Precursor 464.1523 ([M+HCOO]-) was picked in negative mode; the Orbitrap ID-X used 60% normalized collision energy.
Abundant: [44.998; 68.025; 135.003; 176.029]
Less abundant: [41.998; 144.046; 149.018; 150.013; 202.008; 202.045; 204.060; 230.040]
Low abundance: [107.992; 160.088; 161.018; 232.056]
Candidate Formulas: C20H25F4NO2S (-0.3 ppm), C14H27F2N3O7S (+0.8 ppm), C21H21N7OS (+3.0 ppm), C14H30FN3O6S2 (-4.6 ppm); 70 CHNOPSFCl formulas within 5 ppm
Formula: C21H21N7OS
Precursor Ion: C22H22N7O3S-
Diagnostic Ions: 41.998 = cyanate
Smiles: O=C(NCc1cccc(Cn2cncn2)c1)C1CCCN1c1ncnc2sccc12
